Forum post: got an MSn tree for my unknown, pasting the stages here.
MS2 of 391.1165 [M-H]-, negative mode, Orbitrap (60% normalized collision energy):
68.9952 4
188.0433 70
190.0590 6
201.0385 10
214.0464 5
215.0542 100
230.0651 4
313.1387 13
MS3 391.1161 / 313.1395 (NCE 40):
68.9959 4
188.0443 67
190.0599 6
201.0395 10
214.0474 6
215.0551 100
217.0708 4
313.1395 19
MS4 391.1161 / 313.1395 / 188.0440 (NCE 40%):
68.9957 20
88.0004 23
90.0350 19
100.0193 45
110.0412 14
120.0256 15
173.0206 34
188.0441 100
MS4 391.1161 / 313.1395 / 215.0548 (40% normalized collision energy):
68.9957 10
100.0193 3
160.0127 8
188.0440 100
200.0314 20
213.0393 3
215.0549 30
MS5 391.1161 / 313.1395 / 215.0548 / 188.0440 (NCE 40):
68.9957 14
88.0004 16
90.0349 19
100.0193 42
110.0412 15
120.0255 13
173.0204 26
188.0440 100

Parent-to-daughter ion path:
C14H18F3N6O2S-, minus CH2O2S gives C13H16F3N6-, minus C5H10N2 gives C8H6F3N4-, minus CHN gives C7H5F3N3-
{"formula": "C14H19F3N6O2S", "smiles": "C1CC(CNc2nn3c(C(F)(F)F)nnc3c(C)c2C)N(S(C)(=O)=O)C1"}
